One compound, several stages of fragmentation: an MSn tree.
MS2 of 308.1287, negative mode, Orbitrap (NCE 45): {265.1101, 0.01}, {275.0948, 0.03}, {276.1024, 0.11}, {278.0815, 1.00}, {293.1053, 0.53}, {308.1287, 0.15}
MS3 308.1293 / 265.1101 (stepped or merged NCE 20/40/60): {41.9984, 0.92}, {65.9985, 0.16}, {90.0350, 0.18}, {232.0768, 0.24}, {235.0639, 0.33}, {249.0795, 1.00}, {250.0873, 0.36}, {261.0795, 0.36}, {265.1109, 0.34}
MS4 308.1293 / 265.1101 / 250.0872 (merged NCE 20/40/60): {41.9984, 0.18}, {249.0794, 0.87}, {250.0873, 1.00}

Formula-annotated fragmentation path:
C19H18NO3-, minus C2H3O gives C17H15NO2-, minus CH3 gives C16H12NO2-
Determine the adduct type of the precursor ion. [M-H]-. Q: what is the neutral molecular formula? C19H19NO3. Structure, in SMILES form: COc1ccc2c(=O)c(-c3c(C)cc(C)cc3C)c(O)[nH]c2c1.
